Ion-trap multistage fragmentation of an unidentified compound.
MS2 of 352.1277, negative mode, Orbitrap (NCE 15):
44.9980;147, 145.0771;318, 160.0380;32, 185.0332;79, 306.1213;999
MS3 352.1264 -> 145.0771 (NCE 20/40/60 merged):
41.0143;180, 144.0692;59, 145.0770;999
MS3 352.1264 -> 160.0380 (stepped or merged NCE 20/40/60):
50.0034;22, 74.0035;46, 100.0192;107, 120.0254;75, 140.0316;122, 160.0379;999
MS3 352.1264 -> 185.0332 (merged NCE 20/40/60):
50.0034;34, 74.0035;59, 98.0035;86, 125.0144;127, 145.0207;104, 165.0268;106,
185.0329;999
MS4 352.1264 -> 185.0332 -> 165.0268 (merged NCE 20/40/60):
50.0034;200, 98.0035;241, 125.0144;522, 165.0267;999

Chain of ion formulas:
C17H17F3N3O2- -(C8H8F3NO2)-> C9H9N2-
C17H17F3N3O2- -(C9H13NO2)-> C8H4F3N2- -(FH)-> C8H3F2N2-
{"adduct": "[M+HCOO]-", "formula": "C16H16F3N3", "name": "1A-116", "smiles": "Cc1cc(C)cc(NC(N)=Nc2ccccc2C(F)(F)F)c1"}
